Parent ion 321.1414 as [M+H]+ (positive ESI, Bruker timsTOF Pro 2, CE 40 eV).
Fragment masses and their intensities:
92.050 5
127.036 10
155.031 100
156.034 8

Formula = C17H18F2N2O2
Groups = amide; methoxy; benzene ring; pyridine; aryl fluoride
Smiles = COCCN(Cc1ccccn1)C(=O)c1cc(F)c(C)cc1F
